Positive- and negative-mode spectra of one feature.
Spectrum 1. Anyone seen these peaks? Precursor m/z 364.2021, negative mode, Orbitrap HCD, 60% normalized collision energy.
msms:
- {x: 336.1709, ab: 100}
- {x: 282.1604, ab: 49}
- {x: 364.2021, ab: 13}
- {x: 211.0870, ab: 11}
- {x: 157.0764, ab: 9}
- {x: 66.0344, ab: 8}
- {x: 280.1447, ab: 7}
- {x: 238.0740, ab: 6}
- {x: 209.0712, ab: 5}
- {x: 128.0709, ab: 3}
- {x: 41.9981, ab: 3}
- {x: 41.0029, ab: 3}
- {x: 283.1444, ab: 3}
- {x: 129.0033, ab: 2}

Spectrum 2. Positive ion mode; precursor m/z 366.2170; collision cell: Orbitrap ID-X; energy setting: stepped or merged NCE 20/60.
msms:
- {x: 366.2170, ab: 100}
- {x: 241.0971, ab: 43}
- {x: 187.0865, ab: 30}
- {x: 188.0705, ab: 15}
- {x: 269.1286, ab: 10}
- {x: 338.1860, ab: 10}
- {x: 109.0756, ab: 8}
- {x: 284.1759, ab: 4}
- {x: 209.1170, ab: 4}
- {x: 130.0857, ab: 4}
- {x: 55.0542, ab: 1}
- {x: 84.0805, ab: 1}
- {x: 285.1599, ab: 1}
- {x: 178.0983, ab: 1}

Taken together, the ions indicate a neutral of 365.2094 from 364.2021 as [M-H]-, 365.2097 from 366.2170 as [M+H]+.
Q: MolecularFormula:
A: C22H27N3O2
Q: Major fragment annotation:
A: from the [M+H]+ precursor, 338.1860 C20H24N3O2+; 284.1759 C17H22N3O+; 269.1286 C16H17N2O2+; 241.0971 C14H13N2O2+; 187.0865 C11H11N2O+
Q: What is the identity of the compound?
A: N-[5-(AZEPANE-1-CARBONYL)-2-METHYLQUINOLIN-7-YL]CYCLOBUTANECARBOXAMIDE
Q: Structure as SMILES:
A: c1c(NC(=O)C2CCC2)cc2nc(C)ccc2c1C(=O)N1CCCCCC1
